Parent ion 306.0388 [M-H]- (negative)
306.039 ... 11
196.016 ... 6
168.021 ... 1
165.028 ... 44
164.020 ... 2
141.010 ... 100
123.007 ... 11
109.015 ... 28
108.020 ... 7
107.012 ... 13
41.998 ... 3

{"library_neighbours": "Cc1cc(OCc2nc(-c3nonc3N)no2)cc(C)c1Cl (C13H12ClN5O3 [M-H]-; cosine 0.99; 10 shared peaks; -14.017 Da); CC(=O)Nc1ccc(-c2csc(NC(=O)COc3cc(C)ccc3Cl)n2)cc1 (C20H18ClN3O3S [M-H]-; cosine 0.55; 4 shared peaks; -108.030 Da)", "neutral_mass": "307.0472", "formula": "C12H10ClN5O3", "precursor_ion": "C12H9ClN5O3-", "smiles": "Cc1cc(Cl)ccc1OCc1nc(-c2nonc2N)no1", "instrument": "Orbitrap ID-X", "collision_energy": "NCE 15%"}
